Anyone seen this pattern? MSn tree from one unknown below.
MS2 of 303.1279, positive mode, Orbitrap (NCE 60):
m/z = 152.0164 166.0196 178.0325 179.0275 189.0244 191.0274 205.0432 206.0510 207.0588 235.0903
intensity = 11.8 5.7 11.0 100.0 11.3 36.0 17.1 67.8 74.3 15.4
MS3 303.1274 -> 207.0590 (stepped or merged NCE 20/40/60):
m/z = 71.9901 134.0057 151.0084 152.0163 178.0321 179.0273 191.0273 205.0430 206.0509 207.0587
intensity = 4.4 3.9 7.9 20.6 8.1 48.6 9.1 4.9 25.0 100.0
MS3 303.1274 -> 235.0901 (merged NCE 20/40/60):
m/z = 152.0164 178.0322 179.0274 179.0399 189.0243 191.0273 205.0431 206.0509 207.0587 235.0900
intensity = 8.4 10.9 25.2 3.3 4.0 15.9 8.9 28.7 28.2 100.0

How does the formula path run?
C15H19N4OS+ -(C5H8N2)-> C10H11N2OS+
C15H19N4OS+ -(C3H4N2)-> C12H15N2OS+
Q: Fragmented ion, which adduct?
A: [M+H]+
Q: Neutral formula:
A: C15H18N4OS
Q: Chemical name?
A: N-(3-(1H-imidazol-1-yl)propyl)-4-ethoxybenzo[d]thiazol-2-amine
Q: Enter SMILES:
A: CCOc1cccc2sc(NCCCn3ccnc3)nc12
